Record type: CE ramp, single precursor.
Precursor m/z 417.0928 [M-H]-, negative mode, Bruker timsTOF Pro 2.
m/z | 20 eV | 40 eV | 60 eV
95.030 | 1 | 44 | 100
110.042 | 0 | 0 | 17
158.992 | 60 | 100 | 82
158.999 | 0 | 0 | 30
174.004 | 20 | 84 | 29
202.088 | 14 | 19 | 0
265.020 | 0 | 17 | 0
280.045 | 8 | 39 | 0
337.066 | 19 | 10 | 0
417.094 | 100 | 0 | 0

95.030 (C6H4F-) becomes the base peak at high energy, while 417.094 (C20H18FN2O5S-) holds that role at low energy.
FORMULA	C20H19FN2O5S
NAME	N-[(furan-2-yl)methyl]-2-[N-(2-methoxyphenyl)-4-fluorobenzenesulfonamido]acetamide
SMILES	COc1ccccc1N(CC(=O)NCc1ccco1)S(=O)(=O)c1ccc(F)cc1
